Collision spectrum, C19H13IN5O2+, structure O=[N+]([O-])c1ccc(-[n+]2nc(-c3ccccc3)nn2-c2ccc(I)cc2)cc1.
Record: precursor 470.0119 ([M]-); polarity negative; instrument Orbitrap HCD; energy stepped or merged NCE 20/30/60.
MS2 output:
intense: [126.9046 [I-], 338.9618]
moderate: [122.0242 [C6H4NO2-], 136.0272, 145.0516 [C7H5N4-], 470.0098 [C19H13IN5O2-]]
